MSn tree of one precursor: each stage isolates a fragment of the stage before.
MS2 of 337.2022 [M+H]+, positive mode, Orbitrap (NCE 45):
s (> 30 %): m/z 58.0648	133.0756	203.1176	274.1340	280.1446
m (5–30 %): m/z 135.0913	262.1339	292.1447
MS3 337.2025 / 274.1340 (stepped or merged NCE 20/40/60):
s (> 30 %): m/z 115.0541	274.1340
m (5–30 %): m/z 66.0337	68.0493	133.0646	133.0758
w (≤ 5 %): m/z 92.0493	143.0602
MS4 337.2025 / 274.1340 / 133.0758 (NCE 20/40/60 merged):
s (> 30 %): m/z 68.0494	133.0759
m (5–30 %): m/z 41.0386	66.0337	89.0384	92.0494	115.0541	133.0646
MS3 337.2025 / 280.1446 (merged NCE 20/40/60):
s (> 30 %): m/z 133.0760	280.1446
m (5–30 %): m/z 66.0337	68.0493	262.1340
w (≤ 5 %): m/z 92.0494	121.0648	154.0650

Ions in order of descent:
C20H25N4O+, minus C2H9NO gives C18H16N3+, minus C10H7N gives C8H9N2+
C20H25N4O+, minus C3H7N gives C17H18N3O+
FORMULA	C20H24N4O
SMILES	CCN1CCc2c(cccc2NC(=O)c2cc(C)nc(C3CC3)n2)C1
